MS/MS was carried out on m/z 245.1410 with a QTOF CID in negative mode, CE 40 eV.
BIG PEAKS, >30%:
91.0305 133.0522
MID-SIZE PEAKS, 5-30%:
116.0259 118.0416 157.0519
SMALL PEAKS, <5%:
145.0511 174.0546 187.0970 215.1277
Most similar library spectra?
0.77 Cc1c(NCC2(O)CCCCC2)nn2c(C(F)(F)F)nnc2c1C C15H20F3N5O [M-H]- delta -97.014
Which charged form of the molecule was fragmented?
[M-H]-
Determine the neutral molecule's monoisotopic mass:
246.1481
What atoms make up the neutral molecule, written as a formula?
C13H18N4O
Major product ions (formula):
157.0519 C8H5N4-, 133.0522 C6H5N4-, 118.0416 C6H4N3-, 116.0259 C6H2N3-, 91.0305 C5H3N2-
Predicted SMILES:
N#Cc1ccc(NC(CO)CC2CCC2)nc1N
Name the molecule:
2-amino-6-[(1-cyclobutyl-3-hydroxypropan-2-yl)amino]pyridine-3-carbonitrile
